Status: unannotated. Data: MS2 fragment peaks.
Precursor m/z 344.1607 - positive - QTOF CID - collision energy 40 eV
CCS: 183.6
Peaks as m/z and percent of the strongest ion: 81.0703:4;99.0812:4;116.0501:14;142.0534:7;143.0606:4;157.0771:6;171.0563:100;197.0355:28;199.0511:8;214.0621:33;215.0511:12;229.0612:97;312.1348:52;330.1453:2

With [M+H]+ as the ion type, we get M = 344.1607 - 1.0073 = 343.1534.
Candidate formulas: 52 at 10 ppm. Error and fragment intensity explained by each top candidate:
C18H21N3O4 +0.6 ppm, 95%
C15H25ClF3NO2 +2.4 ppm, 62%
C10H25N5O6S +2.5 ppm, 63%
C18H21N3O4 accounts for the largest share of fragment intensity and is selected (+0.6 ppm, RDBE 10).
Which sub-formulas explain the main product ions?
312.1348 C17H18N3O3+, loss of methanol (CH4O)
229.0612 C12H9N2O3+, loss of C6H13NO
214.0621 C11H8N3O2+, loss of C7H14O2
197.0355 C11H5N2O2+, loss of C7H17NO2
171.0563 C10H7N2O+, loss of C8H15NO3
Annotation: COC(=O)c1cc(C(=O)NC(C)C2CCCO2)n(-c2ccccc2)n1, C18H21N3O4
